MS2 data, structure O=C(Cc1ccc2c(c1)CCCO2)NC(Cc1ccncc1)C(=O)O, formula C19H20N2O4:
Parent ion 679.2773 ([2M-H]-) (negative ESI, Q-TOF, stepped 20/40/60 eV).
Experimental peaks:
+++ 30-100% at m/z 165.066 [C8H9N2O2-]; 339.136 [C19H19N2O4-].
++ 5-30% at m/z 148.040 [C8H6NO2-].
+ 0-5% at m/z 104.049 [C7H6N-].
